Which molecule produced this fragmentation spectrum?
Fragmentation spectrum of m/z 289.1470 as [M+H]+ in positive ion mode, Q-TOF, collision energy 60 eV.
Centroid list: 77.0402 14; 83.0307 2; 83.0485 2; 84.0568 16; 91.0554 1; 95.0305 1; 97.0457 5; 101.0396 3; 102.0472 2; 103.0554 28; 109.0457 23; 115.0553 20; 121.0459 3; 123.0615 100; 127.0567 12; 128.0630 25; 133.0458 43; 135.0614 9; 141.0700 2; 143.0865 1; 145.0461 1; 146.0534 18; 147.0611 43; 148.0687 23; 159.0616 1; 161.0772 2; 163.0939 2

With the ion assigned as [M+H]+, the free molecule has mass 289.1470 - 1.0073 = 288.1397.
A 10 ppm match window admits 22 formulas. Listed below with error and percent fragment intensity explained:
C12H18F2N4O2 -0.2 ppm, 71%
C13H22FN2O2P -2.0 ppm, 70%
C15H17FN4O +3.8 ppm, 100%
C12H21FN4OS -7.9 ppm, 66%
C8H14F2N10 +9.1 ppm, 93%
m/z 163.0939 -> C11H12F+ (from C15H17FN4O); no match within C8H14F2N10.
C15H17FN4O is favoured by the fragmentation data (+3.8 ppm; RDBE 9).
Here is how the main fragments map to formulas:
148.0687 C10H9F+, loss of C5H9N4O
147.0611 C10H8F+, loss of C5H10N4O
146.0534 C10H7F+, loss of C5H11N4O
135.0614 C9H8F+, loss of C6H10N4O
133.0458 C9H6F+, loss of C6H12N4O
123.0615 C8H8F+, loss of C7H10N4O
109.0457 C7H6F+, loss of C8H12N4O; fluorobenzyl
97.0457 C6H6F+, loss of C9H12N4O
84.0568 C3H6N3+, loss of C12H12FNO
Fragment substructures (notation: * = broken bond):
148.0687 *c1cc(C(*)C2CC2)ccc1F
147.0611 *c1cc(C(*)C2CC2)ccc1F
146.0534 *c1cc(C(*)C2CC2)ccc1F
123.0615 *C(*)c1ccc(F)c(C)c1
ID: Cc1cc(C(NC(=O)c2cnnn2C)C2CC2)ccc1F  FORMULA: C15H17FN4O
